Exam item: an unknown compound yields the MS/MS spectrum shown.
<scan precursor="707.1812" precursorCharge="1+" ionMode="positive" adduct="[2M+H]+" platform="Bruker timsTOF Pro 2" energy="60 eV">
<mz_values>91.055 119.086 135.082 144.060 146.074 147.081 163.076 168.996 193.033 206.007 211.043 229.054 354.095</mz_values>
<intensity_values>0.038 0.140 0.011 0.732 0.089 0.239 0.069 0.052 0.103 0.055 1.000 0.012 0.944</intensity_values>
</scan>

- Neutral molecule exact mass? 353.0868
- Parent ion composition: C30H39N6O6S4+
- Peak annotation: 147.081 C10H11O+, 144.060 C5H10N3S+, 119.086 C9H11+, 91.055 C7H7+
- Neutral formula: C15H19N3O3S2
- Determine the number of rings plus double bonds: 8
- Give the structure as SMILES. CC(C)c1nnc(NS(=O)(=O)c2cccc3c2OC(C)(C)C3)s1
